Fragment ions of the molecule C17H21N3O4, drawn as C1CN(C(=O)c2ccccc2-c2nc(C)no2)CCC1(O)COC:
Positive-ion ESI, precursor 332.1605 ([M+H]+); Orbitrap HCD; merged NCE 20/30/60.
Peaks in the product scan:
+++, above 30% of base peak at m/z 130.029 [C8H4NO+],187.050 [C10H7N2O2+].
++, 5-30% at m/z 120.044 [C7H6NO+],130.040,314.151 [C17H20N3O3+].
+, below 5% at m/z 90.034 [C6H4N+],131.060 [C8H7N2+].
